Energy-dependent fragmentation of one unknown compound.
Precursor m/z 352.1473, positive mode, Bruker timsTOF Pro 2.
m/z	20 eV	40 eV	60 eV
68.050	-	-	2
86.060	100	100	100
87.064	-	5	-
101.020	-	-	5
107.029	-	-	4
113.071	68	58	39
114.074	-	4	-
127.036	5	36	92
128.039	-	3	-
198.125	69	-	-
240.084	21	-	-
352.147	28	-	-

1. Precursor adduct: [M+H]+
2. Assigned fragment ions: 240.084 C12H12F2NO2+; 127.036 C7H5F2+; 113.071 C5H9N2O+; 86.060 C4H8NO+
3. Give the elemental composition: C17H19F2N3O3
4. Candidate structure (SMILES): N1(C(=O)Cc2cc(F)ccc2F)CCOCC1c1nnc(C(C)C)o1
